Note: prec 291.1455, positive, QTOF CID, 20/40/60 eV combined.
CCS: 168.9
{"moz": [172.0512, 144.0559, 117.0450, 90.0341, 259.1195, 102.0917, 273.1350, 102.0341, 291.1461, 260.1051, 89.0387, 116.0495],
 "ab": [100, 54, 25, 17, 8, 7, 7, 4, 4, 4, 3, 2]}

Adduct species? [M+H]+. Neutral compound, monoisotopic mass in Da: 290.1379. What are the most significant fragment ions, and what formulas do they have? 273.1350 C14H17N4O2+; 260.1051 C13H14N3O3+; 259.1195 C13H15N4O2+; 172.0512 C9H6N3O+; 144.0559 C8H6N3+; 102.0917 C5H12NO+; 102.0341 C7H4N+; 90.0341 C6H4N+. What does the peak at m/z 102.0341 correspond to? C7H4N+. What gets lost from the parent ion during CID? H2O (water) to 273.1350; CH5N (methylamine) to 260.1051; CH4O (methanol) to 259.1195. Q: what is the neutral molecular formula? C14H18N4O3. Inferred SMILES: COCC(O)CN(C)C(=O)c1ccc(-c2ncn[nH]2)cc1.
